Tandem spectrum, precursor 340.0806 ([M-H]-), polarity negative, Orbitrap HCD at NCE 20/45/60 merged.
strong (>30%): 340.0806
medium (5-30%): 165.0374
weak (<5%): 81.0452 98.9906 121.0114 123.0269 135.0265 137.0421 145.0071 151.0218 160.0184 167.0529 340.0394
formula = C14H19N3O3S2
smiles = Cn1cc(S(=O)(=O)NCC2(c3cccs3)CCOCC2)cn1
